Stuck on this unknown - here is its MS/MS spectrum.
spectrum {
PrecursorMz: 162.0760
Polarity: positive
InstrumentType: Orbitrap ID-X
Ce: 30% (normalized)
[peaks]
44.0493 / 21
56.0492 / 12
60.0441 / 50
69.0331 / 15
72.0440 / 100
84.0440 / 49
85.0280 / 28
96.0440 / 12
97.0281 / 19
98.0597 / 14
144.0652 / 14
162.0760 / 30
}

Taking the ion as [M+H-H2O]+, the neutral mass is 162.0760 + 17.0033 = 179.0793 Da.
A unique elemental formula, C6H13NO5, is obtained at 5 ppm (-0.5 ppm; RDBE 1).
Observed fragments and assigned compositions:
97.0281 C5H5O2+, loss of CH7NO2
85.0280 C4H5O2+, loss of C2H7NO2
84.0440 C4H6NO+, loss of C2H6O3
72.0440 C3H6NO+, loss of C3H6O3
69.0331 C4H5O+, loss of C2H7NO3
60.0441 C2H6NO+, loss of C4H6O3
44.0493 C2H6N+, loss of C4H6O4
Substructure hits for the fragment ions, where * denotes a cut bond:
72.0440 *C(*)C(N)C=O
60.0441 *C(N)C=O
Classify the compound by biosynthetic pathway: Carbohydrates; Aminosugars and aminoglycosides; Aminosugars
Final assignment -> 2-Amino-2-deoxymannose, C6H13NO5, NC(C=O)C(O)C(O)C(O)CO
